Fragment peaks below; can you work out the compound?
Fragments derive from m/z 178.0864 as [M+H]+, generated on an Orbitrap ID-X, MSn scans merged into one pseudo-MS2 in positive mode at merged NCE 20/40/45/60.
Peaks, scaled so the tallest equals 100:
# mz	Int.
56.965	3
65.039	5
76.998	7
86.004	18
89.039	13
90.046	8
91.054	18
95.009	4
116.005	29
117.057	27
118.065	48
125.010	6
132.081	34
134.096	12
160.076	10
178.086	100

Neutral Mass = 177.0790
Neutral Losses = CH2O2 (formic acid (or H2O + CO)) to 132.081
Formula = C10H11NO2
Rdbe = 6
Smiles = Cc1ccncc1C1CC1C(=O)O
